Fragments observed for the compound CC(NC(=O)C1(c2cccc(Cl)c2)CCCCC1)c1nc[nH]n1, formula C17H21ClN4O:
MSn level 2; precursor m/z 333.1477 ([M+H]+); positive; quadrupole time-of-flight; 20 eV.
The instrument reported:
96.056/8 = C4H6N3+; 113.082/7 = C4H9N4+; 125.016/12 = C7H6Cl+; 193.078/100 = C12H14Cl+; 333.148/43 = C17H22ClN4O+
Collision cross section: 181.3
